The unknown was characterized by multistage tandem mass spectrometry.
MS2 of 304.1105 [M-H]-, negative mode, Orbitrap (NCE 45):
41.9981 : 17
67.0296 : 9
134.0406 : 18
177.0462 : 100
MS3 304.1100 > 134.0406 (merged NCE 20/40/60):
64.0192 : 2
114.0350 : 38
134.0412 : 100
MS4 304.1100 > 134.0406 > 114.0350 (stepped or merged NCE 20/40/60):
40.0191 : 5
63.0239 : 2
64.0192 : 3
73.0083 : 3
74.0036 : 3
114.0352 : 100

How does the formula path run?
C15H15FN3O3- -(C7H10N2O3)-> C8H5FN- -(FH)-> C8H4N-
Composition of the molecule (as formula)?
C15H16FN3O3
Structure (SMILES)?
c1ccc(F)c2cc(C(=O)N3CCC(O)(C(N)=O)CC3)[nH]c12
